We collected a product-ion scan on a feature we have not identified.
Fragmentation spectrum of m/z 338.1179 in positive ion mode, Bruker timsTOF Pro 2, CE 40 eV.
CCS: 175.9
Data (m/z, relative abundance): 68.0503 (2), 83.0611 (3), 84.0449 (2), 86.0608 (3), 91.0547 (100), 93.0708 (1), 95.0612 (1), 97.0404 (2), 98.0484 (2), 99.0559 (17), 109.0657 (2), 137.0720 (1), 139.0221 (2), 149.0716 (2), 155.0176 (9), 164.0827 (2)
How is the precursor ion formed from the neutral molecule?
[M+H]+
Formula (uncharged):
C15H19N3O4S
Output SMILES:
Cc1cccc(S(=O)(=O)N2CC(O)C(Oc3cnn(C)c3)C2)c1
